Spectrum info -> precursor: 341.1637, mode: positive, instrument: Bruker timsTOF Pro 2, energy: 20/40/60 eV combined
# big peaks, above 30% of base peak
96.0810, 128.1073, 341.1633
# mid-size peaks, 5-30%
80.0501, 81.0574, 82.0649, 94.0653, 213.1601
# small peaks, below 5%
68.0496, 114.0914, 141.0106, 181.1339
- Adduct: [M+H]+
- Give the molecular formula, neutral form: C17H25ClN2O3
- What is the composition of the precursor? C17H26ClN2O3+
- Annotate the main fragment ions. 213.1601 C11H21N2O2+, 128.1073 C7H14NO+, 96.0810 C6H10N+, 94.0653 C6H8N+, 81.0574 C5H7N+
- Structure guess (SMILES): COC1CC(CN(C)C(=O)CCOc2ccccc2Cl)N(C)C1
